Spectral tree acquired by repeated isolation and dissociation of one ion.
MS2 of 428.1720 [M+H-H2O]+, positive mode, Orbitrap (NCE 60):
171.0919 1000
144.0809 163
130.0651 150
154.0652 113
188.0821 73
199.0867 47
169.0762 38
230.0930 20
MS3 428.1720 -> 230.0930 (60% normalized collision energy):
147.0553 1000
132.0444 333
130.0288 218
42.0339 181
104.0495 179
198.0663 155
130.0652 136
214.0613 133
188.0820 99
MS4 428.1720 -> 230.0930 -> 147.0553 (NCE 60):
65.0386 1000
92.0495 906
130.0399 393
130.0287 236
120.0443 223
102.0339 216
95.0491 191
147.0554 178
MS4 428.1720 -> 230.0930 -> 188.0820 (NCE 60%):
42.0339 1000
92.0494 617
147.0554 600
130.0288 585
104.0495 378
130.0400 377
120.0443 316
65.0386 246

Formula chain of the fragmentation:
C24H22N5O3+ -(C12H10N2O)-> C12H12N3O2+ -(C4H5NO)-> C8H7N2O+
C24H22N5O3+ -(C12H10N2O)-> C12H12N3O2+ -(C2H2O)-> C10H10N3O+
What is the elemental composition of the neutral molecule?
C24H23N5O4
Predicted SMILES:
CC1NC2N(C1=O)c1ccccc1C2(O)CC1C(=O)NC(C)c2nc3ccccc3c(=O)n21
Compound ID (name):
Fumiquinazoline a
Which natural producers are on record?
Aspergillus fumigatus
